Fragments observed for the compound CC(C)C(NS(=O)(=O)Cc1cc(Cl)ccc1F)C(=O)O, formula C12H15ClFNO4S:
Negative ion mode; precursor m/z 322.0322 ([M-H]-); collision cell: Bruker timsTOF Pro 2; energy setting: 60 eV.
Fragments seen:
{"peak_list": [[63.962, 0.123, "O2S-"], [77.965, 0.031, "NO2S-"], [78.974, 0.071], [79.958, 0.111, "O3S-"], [108.985, 0.072, "C6H2Cl-"], [114.055, 0.042, "C5H8NO2-"], [116.072, 1.000, "C5H10NO2-"], [126.011, 0.505], [143.007, 0.445, "C7H5ClF-"], [154.007, 0.408], [201.972, 0.034, "C7H5ClNO2S-"]]}
